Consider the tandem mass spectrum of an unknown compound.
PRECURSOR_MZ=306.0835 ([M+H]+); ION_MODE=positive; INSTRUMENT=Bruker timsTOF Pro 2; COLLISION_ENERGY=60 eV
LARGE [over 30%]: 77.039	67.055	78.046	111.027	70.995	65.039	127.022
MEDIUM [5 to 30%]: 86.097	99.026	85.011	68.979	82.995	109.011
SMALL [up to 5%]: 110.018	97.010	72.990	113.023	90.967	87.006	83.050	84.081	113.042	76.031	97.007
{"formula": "C12H19NO4S2", "name": "2-[N-(2-methylpropyl)-2,5-dimethylthiophene-3-sulfonamido]acetic acid", "smiles": "CC(C)CN(CC(=O)O)S(=O)(=O)c1cc(C)sc1C"}
